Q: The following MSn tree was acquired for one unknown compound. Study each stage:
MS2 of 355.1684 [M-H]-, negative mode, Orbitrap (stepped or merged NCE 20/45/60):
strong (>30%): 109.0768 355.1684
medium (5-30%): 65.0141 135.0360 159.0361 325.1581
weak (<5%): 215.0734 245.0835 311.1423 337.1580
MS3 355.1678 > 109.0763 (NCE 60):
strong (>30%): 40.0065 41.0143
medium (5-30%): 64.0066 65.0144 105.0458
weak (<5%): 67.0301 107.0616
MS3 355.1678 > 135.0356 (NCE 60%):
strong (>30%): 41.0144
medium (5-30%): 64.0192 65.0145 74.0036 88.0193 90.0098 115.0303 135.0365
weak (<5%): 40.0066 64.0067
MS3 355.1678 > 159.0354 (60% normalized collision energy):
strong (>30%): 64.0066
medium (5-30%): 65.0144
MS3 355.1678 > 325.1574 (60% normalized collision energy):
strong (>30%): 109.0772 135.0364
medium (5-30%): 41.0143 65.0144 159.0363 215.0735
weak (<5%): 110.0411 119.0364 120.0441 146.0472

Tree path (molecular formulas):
C18H20FN6O- -(CH2O)-> C17H18FN6-
Formula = C18H21FN6O
Smiles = OCCNc1nc(NC2CCCC2)nc2c1cnn2-c1ccc(F)cc1
